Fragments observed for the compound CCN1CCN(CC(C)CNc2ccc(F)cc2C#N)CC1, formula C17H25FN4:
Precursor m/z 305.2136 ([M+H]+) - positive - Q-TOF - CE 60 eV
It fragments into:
(70.066 3.6%) (84.081 24.8%) (95.030 19.1%) (97.077 13.4%) (98.084 10.2%) (112.100 5.9%) (122.041 54.3%) (135.048 5.1%) (148.057 5.8%) (149.052 100.0%) (175.067 4.9%) (176.075 7.3%)
